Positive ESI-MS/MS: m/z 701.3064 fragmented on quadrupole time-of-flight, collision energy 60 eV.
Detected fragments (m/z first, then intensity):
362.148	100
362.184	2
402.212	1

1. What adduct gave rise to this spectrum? [2M+Na]+
2. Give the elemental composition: C19H21N3O3
3. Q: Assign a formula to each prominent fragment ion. 362.148 C19H21N3NaO3+
